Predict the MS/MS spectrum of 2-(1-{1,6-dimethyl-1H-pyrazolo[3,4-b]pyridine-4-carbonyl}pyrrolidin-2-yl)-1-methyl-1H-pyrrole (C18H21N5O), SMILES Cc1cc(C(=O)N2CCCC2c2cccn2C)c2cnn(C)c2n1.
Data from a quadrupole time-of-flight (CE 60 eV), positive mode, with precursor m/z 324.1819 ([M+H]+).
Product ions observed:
77.039/13 "C6H5+";79.054/6 "C6H7+";91.055/11 "C7H7+";92.050/7 "C6H6N+"
93.070/5 "C7H9+";94.065/12 "C6H8N+";104.050/5 "C7H6N+";105.045/14 "C6H5N2+"
118.065/10 "C8H8N+";119.061/13 "C7H7N2+";119.073/8 "C8H9N+";120.081/14 "C8H10N+"
132.081/5 "C9H10N+";134.097/7 "C9H12N+";146.072/28 "C8H8N3+";147.080/100
CCS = 173.1
